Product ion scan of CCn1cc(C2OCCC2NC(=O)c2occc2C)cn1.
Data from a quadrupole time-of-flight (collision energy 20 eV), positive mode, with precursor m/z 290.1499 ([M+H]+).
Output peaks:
STRONG: 109.0288,164.1188,165.1027,190.0978,194.0816,272.1399,290.1501
MEDIUM: 95.0492,112.0399,123.0555,147.0922,150.0917,208.1093,229.1339,244.1439,260.1409
Ion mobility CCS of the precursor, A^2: 172.5
